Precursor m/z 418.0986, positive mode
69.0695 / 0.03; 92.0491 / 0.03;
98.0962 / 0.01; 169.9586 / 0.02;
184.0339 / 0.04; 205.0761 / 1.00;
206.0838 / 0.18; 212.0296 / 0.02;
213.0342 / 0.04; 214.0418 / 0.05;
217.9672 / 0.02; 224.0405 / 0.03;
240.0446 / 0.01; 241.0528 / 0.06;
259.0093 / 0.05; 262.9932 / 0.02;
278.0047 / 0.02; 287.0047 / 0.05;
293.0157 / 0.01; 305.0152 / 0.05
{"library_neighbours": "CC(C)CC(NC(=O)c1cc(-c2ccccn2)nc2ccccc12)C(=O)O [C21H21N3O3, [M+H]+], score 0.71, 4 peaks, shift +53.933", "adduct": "[M+H]+", "formula": "C20H20ClN3O3S", "precursor_ion": "C20H21ClN3O3S+", "smiles": "O=C(CN1N=C(c2ccccc2)c2cc(Cl)ccc2S1(=O)=O)NC1CCCC1", "instrument": "Orbitrap ID-X", "collision_energy": "NCE 60%"}
